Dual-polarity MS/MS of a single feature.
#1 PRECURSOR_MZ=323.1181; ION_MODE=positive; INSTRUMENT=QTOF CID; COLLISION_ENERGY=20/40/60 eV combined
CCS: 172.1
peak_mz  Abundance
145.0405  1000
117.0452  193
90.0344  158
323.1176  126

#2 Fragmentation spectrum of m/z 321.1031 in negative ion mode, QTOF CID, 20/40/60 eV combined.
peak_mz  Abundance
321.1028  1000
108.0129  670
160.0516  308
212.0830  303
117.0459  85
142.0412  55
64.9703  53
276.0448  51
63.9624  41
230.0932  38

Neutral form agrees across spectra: 322.1108 from 323.1181 as [M+H]+, 322.1104 from 321.1031 as [M-H]-.
Q: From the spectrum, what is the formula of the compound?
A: C14H18N4O3S
Q: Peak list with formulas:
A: from the [M-H]- precursor, 212.0830 C12H10N3O-, 160.0516 C8H6N3O-, 142.0412 C8H4N3-, 117.0459 C7H5N2-, 108.0129 C2H6NO2S-
Q: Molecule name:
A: N-ethyl-1-(1H-indazole-7-carbonyl)pyrrolidine-3-sulfonamide
Q: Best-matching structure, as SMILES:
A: CCNS(=O)(=O)C1CCN(C(=O)c2cccc3cn[nH]c23)C1
